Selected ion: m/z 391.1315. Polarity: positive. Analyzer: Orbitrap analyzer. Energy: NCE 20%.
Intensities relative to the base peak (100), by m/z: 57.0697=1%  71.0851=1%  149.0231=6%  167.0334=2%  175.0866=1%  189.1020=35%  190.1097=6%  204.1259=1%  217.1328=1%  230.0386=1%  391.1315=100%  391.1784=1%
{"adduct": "[M+H]+", "candidate_formulas": "C14H20ClF5N4O (-0.9 ppm), C20H23FN2OS2 (+1.6 ppm), C19H22N2O5S (-1.8 ppm), C11H22Cl2F2N8O (-5.0 ppm); 77 CHNOPSFCl formulas within 5 ppm", "formula": "C19H22N2O5S", "fragments": "190.1097 C11H14N2O+, 189.1020 C11H13N2O+", "rdbe": "10", "smiles": "COc1ccc(S(=O)(=O)Nc2ccc(N3CCCC3=O)c(C)c2)cc1OC"}
